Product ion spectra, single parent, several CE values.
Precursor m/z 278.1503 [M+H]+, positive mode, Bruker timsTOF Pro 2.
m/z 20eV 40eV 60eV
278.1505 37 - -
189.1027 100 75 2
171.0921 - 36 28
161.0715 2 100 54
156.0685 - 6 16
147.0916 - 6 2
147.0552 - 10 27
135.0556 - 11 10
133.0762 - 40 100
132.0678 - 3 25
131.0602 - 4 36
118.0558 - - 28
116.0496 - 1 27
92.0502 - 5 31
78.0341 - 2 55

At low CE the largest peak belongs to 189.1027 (C11H13N2O+); by high CE, 133.0762 (C8H9N2+) is largest.
Question: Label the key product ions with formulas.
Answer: 189.1027 C11H13N2O+; 171.0921 C11H11N2+; 161.0715 C9H9N2O+; 156.0685 C10H8N2+; 147.0552 C8H7N2O+; 135.0556 C7H7N2O+; 133.0762 C8H9N2+; 132.0678 C8H8N2+
Question: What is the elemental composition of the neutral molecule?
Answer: C14H19N3O3
Question: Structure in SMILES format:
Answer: CC(NC(=O)c1cccnc1N1CCCCC1)C(=O)O
